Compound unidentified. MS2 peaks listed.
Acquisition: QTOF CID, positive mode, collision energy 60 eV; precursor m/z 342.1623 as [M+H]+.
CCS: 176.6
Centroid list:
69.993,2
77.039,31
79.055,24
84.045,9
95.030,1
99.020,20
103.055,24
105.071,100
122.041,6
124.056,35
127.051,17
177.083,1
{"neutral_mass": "341.1540", "precursor_ion": "C19H21FN3O2+", "fragments": "127.051 C5H7N2O2+; 124.056 C7H7FN+; 99.020 C3H3N2O2+", "formula": "C19H20FN3O2", "rdbe": "11", "groups": "lactam; urea; benzene ring; aryl fluoride", "smiles": "CC(NC(=O)NC1CCN(c2ccccc2F)C1=O)c1ccccc1"}
